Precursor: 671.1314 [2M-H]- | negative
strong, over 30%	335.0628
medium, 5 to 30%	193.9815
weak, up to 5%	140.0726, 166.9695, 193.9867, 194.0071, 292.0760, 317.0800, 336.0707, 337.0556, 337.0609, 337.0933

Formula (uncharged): C16H17ClN2O2S. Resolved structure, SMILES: O=C(O)C1CCN(Cc2nc(-c3cccc(Cl)c3)cs2)CC1. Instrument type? Bruker timsTOF Pro 2. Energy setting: stepped 20/40/60 eV. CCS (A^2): 264.9.
